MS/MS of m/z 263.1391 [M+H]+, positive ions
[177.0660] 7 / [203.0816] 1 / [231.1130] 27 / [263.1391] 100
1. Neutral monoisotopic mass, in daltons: 262.1317
2. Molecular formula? C14H18N2O3
3. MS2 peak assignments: 231.1130 C13H15N2O2+; 177.0660 C9H9N2O2+
4. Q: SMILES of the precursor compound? COc1ccc2oc(N3CCC(OC)CC3)nc2c1
5. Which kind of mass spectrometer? Orbitrap ID-X
6. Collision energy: NCE 20
